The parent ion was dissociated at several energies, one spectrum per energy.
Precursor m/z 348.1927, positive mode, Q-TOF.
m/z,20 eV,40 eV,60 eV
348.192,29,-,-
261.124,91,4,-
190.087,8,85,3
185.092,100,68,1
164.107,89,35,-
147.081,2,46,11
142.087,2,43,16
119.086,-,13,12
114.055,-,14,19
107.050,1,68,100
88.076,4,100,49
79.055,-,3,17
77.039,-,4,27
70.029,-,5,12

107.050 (C7H7O+) becomes the base peak at high energy, while 185.092 (C8H13N2O3+) holds that role at low energy.
Adduct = [M+H]+
Formula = C18H25N3O4
Smiles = CC1CN(C(=O)NCCC(=O)N2CCOCC2)Cc2ccccc2O1
